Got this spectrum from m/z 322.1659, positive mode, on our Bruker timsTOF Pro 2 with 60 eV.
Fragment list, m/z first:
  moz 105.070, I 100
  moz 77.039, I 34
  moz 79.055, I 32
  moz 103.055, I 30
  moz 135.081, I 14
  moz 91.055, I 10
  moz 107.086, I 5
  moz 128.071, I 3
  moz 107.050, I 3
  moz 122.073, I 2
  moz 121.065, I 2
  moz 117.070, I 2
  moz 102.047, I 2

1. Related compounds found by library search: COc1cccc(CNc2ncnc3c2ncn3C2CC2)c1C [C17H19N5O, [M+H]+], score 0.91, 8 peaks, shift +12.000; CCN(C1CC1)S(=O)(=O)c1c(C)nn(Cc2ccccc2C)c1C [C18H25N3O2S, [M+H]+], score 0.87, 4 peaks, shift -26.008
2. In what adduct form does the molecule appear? [M+H]+
3. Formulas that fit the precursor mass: C10H20F5N5O (-0.6 ppm), C17H23NO5 (+3.1 ppm), C15H25F2NO2S (+3.8 ppm), C15H20FN5O2 (-4.6 ppm); 25 CHNOPSFCl formulas within 10 ppm
4. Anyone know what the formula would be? C17H23NO5
5. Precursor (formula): C17H24NO5+
6. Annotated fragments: 105.070 C8H9+; 79.055 C6H7+; 77.039 C6H5+
7. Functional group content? carboxylic acid; amide; benzene ring
8. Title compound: 2-[2-(2,4-dimethylphenoxy)-N-(oxan-4-yl)acetamido]acetic acid
9. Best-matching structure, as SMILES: Cc1ccc(OCC(=O)N(CC(=O)O)C2CCOCC2)c(C)c1
